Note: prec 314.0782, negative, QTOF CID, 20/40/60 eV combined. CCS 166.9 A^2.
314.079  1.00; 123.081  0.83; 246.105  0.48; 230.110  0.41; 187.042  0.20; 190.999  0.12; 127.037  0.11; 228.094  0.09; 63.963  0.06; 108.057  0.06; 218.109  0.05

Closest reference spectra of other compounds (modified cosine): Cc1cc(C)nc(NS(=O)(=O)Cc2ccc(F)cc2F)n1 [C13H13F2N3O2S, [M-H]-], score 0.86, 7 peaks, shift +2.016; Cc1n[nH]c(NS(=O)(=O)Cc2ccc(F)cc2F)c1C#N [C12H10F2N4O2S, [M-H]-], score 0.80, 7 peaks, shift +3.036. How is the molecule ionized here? [M-H]-. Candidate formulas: C11H9F4N7 (-0.3 ppm), C13H15F2N3O2S (+0.5 ppm), C18H18ClNS (+2.0 ppm), C10H16F3N3O3S (-3.1 ppm), C12H14FN3O6 (-3.8 ppm); 54 CHNOPSFCl formulas within 10 ppm. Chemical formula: C13H15F2N3O2S. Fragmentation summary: 190.999 C7H5F2O2S-, 127.037 C7H5F2-, 108.057 C5H6N3-, 63.963 O2S-. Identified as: 1-(2,4-difluorophenyl)-N-[3-(propan-2-yl)-1H-pyrazol-5-yl]methanesulfonamide. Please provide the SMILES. CC(C)c1cc(NS(=O)(=O)Cc2ccc(F)cc2F)[nH]n1.
